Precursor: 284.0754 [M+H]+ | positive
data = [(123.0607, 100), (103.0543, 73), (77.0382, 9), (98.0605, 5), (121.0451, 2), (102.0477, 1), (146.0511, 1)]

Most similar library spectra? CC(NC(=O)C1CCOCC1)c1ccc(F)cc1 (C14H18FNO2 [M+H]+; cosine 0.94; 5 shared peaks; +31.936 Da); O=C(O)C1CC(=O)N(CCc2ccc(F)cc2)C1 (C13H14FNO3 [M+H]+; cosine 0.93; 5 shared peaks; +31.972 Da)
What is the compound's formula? C13H14FNO3S
Formula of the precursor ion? C13H15FNO3S+
functional_groups: sulfone, benzene ring, aryl fluoride
Give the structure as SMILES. Cc1cc(CS(=O)(=O)C(C)c2ccc(F)cc2)on1
Which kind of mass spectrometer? Bruker timsTOF Pro 2
CE: 40 eV
Collision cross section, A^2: 162.9
